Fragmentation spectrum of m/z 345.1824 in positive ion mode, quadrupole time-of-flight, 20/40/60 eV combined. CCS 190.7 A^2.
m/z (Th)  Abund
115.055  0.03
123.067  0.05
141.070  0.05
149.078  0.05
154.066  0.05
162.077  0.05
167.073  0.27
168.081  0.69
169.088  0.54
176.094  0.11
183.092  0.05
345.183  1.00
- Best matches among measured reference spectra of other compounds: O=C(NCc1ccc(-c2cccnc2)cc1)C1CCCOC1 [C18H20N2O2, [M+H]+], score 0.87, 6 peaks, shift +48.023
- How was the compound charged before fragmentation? [M+H]+
- Determine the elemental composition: C20H20N6
- Write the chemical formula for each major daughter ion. 169.088 C12H11N+, 168.081 C12H10N+, 167.073 C12H9N+
- What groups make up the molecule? benzene ring; pyridine; imidazole; pyrimidine
- SMILES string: CCN(Cc1cccc(-c2ccncc2)c1)c1ncnc2c1ncn2C
